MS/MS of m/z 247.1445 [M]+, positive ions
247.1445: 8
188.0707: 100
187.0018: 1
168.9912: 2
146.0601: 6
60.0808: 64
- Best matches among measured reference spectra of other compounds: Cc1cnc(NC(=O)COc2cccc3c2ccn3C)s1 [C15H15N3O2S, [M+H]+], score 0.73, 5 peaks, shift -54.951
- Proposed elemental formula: C14H19N2O2+
- Label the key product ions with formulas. 188.0707 C11H10NO2+, 60.0808 C3H10N+
- From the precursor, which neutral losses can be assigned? C3H9N (trimethylamine) to 188.0707
- What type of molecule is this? Organic acids and derivatives > Carboxylic acids and derivatives > Amino acids, peptides, and analogues
- From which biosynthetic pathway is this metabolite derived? Alkaloids > Tryptophan alkaloids > Simple indole alkaloids
- SMILES: C[N+](C)(C)C(Cc1c[nH]c2ccccc12)C(=O)O
- Record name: Hypaphorine
- Instrument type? Orbitrap ID-X
- Which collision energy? NCE 15
